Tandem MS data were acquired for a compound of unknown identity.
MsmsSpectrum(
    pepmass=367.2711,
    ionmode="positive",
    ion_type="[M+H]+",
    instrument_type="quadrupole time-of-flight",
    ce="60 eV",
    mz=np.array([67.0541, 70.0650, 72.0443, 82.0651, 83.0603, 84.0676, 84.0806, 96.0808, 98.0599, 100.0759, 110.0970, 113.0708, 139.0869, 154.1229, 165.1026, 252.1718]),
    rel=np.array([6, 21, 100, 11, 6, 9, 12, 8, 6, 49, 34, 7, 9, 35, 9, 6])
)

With [M+H]+ as the ion type, we get M = 367.2711 - 1.0073 = 366.2638.
formula_candidates=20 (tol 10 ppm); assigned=C19H34N4O3; error=+2.0 ppm; rdbe=5
Top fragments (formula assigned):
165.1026 C9H13N2O+, loss of C10H22N2O2
154.1229 C9H16NO+, loss of C10H19N3O2
110.0970 C7H12N+, loss of C12H23N3O3
100.0759 C5H10NO+, loss of C14H25N3O2
84.0806 C5H10N+, loss of C14H25N3O3; tetrahydropyridinium (piperidine type)
84.0676 C4H8N2+, loss of C15H27N2O3
82.0651 C5H8N+, loss of C14H27N3O3
72.0443 C3H6NO+, loss of C16H29N3O2
70.0650 C4H8N+, loss of C15H27N3O3
Interpreted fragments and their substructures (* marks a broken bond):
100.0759 *C(=O)N(CC)CC
84.0676 *N1CCN(*)CC1
70.0650 *N(CC)CC
Answer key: N,N-diethyl-4-[1-(oxan-4-yl)-2-oxopiperidin-3-yl]piperazine-1-carboxamide (C19H34N4O3); SMILES CCN(CC)C(=O)N1CCN(C2CCCN(C3CCOCC3)C2=O)CC1
